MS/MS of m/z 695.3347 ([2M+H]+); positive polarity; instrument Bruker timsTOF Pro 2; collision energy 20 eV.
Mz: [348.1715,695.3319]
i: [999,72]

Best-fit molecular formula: C21H21N3O2. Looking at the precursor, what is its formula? C42H43N6O4+.
